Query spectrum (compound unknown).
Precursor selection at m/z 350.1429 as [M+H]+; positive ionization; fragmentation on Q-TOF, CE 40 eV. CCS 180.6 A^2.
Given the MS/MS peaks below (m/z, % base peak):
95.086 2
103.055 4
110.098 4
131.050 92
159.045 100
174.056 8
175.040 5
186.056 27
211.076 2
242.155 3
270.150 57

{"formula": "C18H23NO4S", "smiles": "CCC1CCCCN1C(=O)c1oc2ccccc2c1CS(C)(=O)=O"}
